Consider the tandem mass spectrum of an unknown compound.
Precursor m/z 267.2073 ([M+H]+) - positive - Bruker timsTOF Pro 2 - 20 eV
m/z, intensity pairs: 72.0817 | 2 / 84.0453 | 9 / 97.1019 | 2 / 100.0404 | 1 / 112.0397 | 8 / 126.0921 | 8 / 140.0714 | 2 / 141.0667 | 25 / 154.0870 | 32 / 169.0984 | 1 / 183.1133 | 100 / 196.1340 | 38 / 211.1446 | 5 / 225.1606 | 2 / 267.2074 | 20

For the [M+H]+ case the neutral comes to 267.2073 - 1.0073 = 266.2000 Da.
Within 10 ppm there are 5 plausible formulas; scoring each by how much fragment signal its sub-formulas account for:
C8H26N8S -0.3 ppm, 78%
C15H26N2O2 +2.2 ppm, 99%
C10H27ClN6 +5.5 ppm, 62%
C8H26N8S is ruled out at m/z 141.0667, a fragment that C15H26N2O2 explains as C6H9N2O2+.
best_formula=C15H26N2O2 ppm_error=+2.2 rdbe=4
Interpretation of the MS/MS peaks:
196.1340 C11H18NO2+, loss of C4H9N
183.1133 C9H15N2O2+, loss of C6H12
154.0870 C8H12NO2+, loss of C7H15N
141.0667 C6H9N2O2+, loss of C9H18
84.0453 C4H6NO+, loss of C11H21NO
Compound: CC(C)N1CC(C(=O)N2CC(C)(C)C2(C)C)CC1=O; Formula: C15H26N2O2
